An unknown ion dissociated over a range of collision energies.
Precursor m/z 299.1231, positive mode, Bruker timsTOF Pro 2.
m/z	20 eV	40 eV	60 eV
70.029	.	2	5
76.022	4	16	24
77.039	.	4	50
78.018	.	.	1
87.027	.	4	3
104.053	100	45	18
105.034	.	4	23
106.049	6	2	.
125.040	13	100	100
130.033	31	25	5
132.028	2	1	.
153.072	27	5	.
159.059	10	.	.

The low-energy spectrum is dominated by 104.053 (C4H10NS+), the high-energy spectrum by 125.040 (C7H6FO+).
By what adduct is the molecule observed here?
[M+H]+
Q: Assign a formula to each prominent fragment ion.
159.059 C6H11N2OS+, 153.072 C9H10FO+, 130.033 C5H8NOS+, 125.040 C7H6FO+, 105.034 C7H5O+, 104.053 C4H10NS+, 77.039 C6H5+, 76.022 C2H6NS+
What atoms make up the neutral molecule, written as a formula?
C14H19FN2O2S
Enter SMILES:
CCOc1ccc(CNC(=O)N2CCSCC2)cc1F
